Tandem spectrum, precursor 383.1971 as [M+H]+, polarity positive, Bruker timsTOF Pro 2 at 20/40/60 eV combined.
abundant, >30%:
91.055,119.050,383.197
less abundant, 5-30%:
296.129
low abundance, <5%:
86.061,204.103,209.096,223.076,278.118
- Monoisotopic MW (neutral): 382.1893
- Which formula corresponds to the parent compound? C22H26N2O4
- What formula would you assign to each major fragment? 296.129 C18H18NO3+, 223.076 C15H11O2+, 204.103 C12H14NO2+, 119.050 C8H7O+, 91.055 C7H7+
- Which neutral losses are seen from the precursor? C4H9NO (morpholine) to 296.129
- Informative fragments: 91.055 = benzyl/tropylium
- Name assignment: 3-(4-{3-[(morpholin-4-yl)methyl]benzoyl}morpholin-2-yl)phenol
- Structure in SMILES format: O=C(c1cccc(CN2CCOCC2)c1)N1CCOC(c2cccc(O)c2)C1
